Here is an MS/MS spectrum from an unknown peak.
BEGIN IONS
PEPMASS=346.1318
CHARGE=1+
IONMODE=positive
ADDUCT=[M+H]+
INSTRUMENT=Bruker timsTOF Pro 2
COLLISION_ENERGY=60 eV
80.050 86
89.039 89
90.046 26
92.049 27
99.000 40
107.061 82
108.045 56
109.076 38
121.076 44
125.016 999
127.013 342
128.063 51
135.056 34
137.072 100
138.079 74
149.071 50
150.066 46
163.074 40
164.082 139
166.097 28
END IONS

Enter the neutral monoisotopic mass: 345.1244. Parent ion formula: C18H21ClN3O2+. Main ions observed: 164.082 C8H10N3O+; 137.072 C7H9N2O+; 125.016 C7H6Cl+; 89.039 C7H5+; 80.050 C5H6N+. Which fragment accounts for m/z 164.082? C8H10N3O+. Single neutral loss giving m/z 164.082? C10H11ClO. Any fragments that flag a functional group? 125.016 = chlorobenzyl. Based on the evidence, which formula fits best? C18H20ClN3O2. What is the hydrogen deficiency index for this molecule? 10. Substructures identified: amide, benzene ring, aryl chloride. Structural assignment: Cn1nc2c(cc1=O)CN(C(=O)CCCc1ccccc1Cl)CC2. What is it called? 6-[4-(2-chlorophenyl)butanoyl]-2-methyl-2H,3H,5H,6H,7H,8H-pyrido[4,3-c]pyridazin-3-one.
